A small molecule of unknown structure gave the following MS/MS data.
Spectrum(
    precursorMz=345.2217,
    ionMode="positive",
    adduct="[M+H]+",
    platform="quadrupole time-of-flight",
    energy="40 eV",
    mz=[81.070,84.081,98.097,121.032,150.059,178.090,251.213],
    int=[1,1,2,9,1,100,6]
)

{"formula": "C17H32N2O3S", "smiles": "CCN(CC(=O)NC(C)C1CC2CCC1C2)C(C)CS(C)(=O)=O"}
